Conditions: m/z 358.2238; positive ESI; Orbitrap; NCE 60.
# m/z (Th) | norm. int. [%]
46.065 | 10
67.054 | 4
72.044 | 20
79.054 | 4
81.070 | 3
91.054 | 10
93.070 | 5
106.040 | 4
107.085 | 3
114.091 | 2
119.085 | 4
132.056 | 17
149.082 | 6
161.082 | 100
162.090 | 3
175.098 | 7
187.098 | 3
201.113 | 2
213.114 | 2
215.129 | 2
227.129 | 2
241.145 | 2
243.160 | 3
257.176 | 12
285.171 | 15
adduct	[M+H]+
neutral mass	357.2165
candidate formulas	C19H27N5O2 (+0.1 ppm), C16H28FN5O3 (-3.1 ppm), C16H33F2NO3S (+4.5 ppm); 16 CHNOPSFCl formulas within 5 ppm
formula	C19H27N5O2
fragments	285.171 C16H21N4O+, 257.176 C15H21N4+, 175.098 C9H11N4+, 161.082 C8H9N4+, 132.056 C7H6N3+, 91.054 C7H7+, 72.044 C3H6NO+, 46.065 C2H8N+
smiles	CCc1nc(C#N)cc(N2CCC(C3CCC(C(=O)N(C)C)O3)CC2)n1
